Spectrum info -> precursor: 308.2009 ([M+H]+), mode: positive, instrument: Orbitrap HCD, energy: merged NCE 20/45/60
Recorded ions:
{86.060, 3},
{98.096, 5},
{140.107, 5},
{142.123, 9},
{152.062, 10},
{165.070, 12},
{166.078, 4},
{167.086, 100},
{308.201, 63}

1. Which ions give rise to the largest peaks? 167.086 C13H11+, 165.070 C13H9+, 142.123 C8H16NO+
2. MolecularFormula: C21H25NO
3. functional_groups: tertiary amine, benzene ring, piperidine, pyrrolidine
4. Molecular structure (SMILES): CN1C2CCC1CC(OC(c1ccccc1)c1ccccc1)C2
5. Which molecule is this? benztropine
